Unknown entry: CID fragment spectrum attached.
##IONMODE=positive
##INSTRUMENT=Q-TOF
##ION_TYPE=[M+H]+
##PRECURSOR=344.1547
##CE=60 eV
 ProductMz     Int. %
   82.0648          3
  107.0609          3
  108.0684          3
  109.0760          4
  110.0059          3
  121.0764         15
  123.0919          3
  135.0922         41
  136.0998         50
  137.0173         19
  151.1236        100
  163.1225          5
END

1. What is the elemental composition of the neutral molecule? C17H21N5OS
2. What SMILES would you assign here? CC(C)c1nc2c(n1C)CCN(Cc1nc(-c3ccsc3)no1)C2
